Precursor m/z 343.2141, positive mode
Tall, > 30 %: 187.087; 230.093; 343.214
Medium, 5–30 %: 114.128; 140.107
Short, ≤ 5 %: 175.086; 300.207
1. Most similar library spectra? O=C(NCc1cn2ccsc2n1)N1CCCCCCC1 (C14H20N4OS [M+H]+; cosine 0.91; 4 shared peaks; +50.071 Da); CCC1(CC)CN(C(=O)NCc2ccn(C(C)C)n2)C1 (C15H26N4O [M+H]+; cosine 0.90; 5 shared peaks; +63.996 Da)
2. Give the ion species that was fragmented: [M+H]+
3. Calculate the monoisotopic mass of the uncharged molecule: 342.2056
4. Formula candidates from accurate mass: C19H26N4O2 (+3.6 ppm), C11H31ClN8S (-3.7 ppm), C16H30N4O2S (-6.2 ppm); 31 CHNOPSFCl formulas within 10 ppm
5. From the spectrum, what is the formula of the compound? C19H26N4O2
6. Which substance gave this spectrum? N-{[1-(4-methoxyphenyl)-1H-pyrazol-3-yl]methyl}azocane-1-carboxamide
7. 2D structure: COc1ccc(-n2ccc(CNC(=O)N3CCCCCCC3)n2)cc1
8. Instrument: Bruker timsTOF Pro 2
9. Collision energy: 20 eV
10. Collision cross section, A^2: 186.9
